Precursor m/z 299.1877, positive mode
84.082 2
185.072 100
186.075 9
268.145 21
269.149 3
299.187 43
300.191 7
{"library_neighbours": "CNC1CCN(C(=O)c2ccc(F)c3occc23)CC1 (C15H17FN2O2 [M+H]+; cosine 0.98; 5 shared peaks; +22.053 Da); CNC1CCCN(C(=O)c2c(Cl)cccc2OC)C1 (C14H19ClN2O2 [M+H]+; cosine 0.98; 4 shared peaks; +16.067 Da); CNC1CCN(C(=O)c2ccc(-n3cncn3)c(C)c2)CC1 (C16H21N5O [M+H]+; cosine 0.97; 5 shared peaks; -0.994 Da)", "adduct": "[M+H]+", "candidate_formulas": "C15H27N2O2P (-2.0 ppm), C9H24ClFN8 (+2.6 ppm), C17H22N4O (+3.6 ppm), C12H28FN2O3P (-5.8 ppm), C16H26O5 (+8.0 ppm); 16 CHNOPSFCl formulas within 10 ppm", "formula": "C17H22N4O", "precursor_ion": "C17H23N4O+", "smiles": "CNC1CCCN(C(=O)c2ccc(-n3cc(C)cn3)cc2)C1", "instrument": "Bruker timsTOF Pro 2", "collision_energy": "20 eV", "ccs": "179.6"}
